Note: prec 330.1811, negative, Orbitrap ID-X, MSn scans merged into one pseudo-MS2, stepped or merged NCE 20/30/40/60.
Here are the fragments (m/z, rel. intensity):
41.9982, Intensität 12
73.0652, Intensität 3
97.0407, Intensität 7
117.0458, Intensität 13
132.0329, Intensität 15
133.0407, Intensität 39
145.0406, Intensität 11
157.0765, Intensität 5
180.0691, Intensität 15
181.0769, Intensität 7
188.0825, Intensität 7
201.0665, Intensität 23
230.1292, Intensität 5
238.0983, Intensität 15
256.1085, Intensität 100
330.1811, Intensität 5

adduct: [M-H]-
formula: C18H25N3O3
smiles: CC(C)(C)OC(=O)N1CC(Nc2ccccc2NC(=O)C2CC2)C1
